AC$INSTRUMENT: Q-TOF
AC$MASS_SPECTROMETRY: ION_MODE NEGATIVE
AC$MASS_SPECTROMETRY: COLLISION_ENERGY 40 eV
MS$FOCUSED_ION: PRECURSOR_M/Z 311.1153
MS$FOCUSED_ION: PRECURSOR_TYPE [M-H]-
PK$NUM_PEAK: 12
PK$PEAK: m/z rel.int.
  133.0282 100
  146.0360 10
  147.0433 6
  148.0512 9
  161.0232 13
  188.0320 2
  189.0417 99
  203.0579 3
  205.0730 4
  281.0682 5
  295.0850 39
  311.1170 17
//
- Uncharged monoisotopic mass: 312.1222
- What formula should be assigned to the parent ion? C16H15N4O3-
- What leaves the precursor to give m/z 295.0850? CH4
- MolecularFormula: C16H16N4O3
- What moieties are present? amide, methoxy, benzene ring, pyridine, imidazole
- Structure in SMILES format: c12ncc(C(=O)N(C)Cc3cccc(OC)c3)cc1[nH]c(=O)[nH]2
- Name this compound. N-[(3-methoxyphenyl)methyl]-N-methyl-2-oxo-1H,2H,3H-imidazo[4,5-b]pyridine-6-carboxamide
